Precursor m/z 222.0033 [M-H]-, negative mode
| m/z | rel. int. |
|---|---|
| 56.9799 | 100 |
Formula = C10H6FNO2S
Smiles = O=C(O)c1cnc(-c2ccccc2F)s1
Name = 2-(2-fluorophenyl)-1,3-thiazole-5-carboxylic acid
Instrument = Orbitrap ID-X
Collision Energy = 60% (normalized)
